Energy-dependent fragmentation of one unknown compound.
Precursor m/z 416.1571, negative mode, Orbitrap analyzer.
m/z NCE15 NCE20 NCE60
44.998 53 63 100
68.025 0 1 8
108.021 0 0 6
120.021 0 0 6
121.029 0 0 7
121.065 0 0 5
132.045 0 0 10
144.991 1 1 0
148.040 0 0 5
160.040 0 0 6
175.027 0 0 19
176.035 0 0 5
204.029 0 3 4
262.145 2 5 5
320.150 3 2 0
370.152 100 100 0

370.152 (C18H20N5O4-) rules the low-energy spectrum, and 44.998 (CHO2-) rules the high-energy one.
1. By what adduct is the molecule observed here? [M+HCOO]-
2. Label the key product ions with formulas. 370.152 C18H20N5O4-, 132.045 C8H6NO-, 44.998 CHO2-
3. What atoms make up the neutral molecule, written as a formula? C18H21N5O4
4. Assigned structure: O1COc2ccc(C(=O)NCC(=O)N3CCC(Cn4ccnn4)CC3)cc21
